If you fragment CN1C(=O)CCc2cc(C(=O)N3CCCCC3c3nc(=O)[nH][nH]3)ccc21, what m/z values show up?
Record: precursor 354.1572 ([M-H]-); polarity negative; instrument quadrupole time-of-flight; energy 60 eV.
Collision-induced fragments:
130.067[6] "C9H8N-"; 138.067[23] "C6H8N3O-"; 150.065[44]; 160.077[100] "C10H10NO-"; 167.094[10] "C7H11N4O-"; 253.091[32]; 267.114[12]
Ion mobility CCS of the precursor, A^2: 216.1
